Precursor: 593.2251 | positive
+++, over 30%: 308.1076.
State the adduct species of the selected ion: [2M+Na]+
Which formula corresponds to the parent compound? C14H17F2NO3
Instrument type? Bruker timsTOF Pro 2
Which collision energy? 20/40/60 eV combined
CCS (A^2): 225.8
